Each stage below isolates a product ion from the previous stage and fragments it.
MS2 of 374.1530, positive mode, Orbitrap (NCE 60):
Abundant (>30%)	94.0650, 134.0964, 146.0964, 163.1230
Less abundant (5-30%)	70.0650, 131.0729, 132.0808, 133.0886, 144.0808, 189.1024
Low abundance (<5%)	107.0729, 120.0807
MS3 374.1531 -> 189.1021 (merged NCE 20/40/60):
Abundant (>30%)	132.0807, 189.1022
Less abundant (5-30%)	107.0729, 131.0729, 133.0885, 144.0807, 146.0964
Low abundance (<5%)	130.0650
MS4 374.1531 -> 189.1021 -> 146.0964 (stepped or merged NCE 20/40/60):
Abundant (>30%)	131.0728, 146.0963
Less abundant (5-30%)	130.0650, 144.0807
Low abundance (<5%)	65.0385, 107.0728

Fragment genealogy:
C19H24N3O3S+ -(C8H11NO2S)-> C11H13N2O+ -(CHNO)-> C10H12N+
adduct	[M+H]+
formula	C19H23N3O3S
smiles	Cc1cccc(C2CCCN2C(=O)NCc2ccc(S(C)(=O)=O)cc2)n1
